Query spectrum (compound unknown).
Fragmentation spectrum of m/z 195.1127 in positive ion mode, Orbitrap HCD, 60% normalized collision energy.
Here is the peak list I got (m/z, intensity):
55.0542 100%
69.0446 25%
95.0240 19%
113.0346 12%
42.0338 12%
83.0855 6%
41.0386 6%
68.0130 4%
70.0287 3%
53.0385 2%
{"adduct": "[M+H]+", "formula": "C10H14N2O2", "name": "1-cyclohexyl-1H-pyrazole-4-carboxylic acid", "smiles": "O=C(O)c1cnn(C2CCCCC2)c1"}
